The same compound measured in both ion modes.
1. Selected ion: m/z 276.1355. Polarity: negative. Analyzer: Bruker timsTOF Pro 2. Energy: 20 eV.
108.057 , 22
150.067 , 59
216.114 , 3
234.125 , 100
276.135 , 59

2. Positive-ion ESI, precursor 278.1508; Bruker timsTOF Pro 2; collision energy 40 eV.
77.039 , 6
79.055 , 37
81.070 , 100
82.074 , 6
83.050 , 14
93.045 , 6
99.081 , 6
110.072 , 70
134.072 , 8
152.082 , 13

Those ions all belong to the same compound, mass 277.1428 from 276.1355 as [M-H]-, 277.1435 from 278.1508 as [M+H]+.
{"formula": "C14H19N3O3", "fragments": "from the [M-H]- precursor, 234.125 C12H16N3O2-; 150.067 C7H8N3O-; 108.057 C5H6N3-", "smiles": "CC(=O)Nc1cccnc1NC(=O)C1CCCOCC1"}
